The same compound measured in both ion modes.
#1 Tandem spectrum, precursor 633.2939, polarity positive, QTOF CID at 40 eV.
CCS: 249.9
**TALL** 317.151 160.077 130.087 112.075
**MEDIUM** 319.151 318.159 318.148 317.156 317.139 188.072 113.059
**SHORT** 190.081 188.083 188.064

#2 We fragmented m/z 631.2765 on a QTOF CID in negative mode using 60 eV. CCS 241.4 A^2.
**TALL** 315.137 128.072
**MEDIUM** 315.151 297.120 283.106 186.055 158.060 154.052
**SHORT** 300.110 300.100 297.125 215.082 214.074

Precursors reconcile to 316.1433 from 633.2939 as [2M+H]+; 316.1419 from 631.2765 as [2M-H]-.
{"formula": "C17H20N2O4", "fragments": "from the [2M+H]+ precursor, 317.151 C17H21N2O4+; 188.072 C11H10NO2+; 160.077 C10H10NO+; 130.087 C6H12NO2+; 112.075 C6H10NO+", "smiles": "C1C(CC(=O)O)CC1NC(=O)Cc1c[nH]c2ccc(OC)cc12"}
